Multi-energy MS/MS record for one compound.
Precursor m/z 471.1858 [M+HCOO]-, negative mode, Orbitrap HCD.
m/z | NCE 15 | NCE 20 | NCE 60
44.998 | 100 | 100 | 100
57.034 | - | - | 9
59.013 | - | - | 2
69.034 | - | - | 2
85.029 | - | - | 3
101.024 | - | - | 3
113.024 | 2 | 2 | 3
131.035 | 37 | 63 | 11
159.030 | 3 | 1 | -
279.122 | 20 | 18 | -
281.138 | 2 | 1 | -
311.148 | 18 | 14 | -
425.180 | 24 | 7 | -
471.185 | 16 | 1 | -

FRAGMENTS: 425.180 C21H29O9-, 311.148 C16H23O6-, 279.122 C15H19O5-, 131.035 C5H7O4-, 44.998 CHO2-
FORMULA: C21H30O9
SMILES: C=C(C(=O)OC1CC2(C)C(O)CCC(C=O)C2C(O)C1C(=C)C(=O)OC)C(O)CO
